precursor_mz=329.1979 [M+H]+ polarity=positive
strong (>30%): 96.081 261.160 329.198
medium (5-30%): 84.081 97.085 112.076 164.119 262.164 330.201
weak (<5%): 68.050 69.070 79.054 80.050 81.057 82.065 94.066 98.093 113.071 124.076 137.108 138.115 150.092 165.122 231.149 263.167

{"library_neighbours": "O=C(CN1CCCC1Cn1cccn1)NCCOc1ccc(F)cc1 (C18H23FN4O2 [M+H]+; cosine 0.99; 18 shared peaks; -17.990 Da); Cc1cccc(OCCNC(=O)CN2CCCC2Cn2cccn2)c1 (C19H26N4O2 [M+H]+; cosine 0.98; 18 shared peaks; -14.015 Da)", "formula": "C18H24N4O2", "fragments": "261.160 C15H21N2O2+, 164.119 C9H14N3+, 112.076 C6H10NO+, 96.081 C6H10N+, 84.081 C5H10N+", "smiles": "O=C(CN1CCCC1Cn1cccn1)NCCOc1ccccc1", "instrument": "Bruker timsTOF Pro 2", "collision_energy": "20/40/60 eV combined", "ccs": "178.8"}
